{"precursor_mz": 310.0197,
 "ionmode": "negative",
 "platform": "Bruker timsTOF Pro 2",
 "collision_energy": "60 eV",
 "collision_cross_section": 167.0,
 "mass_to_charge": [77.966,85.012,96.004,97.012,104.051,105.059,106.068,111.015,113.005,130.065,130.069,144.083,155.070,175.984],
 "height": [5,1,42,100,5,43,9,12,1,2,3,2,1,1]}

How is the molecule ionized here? [M-H]-. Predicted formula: C13H13NO4S2. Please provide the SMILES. Cc1ccc(NS(=O)(=O)c2ccc(C)s2)c(C(=O)O)c1.
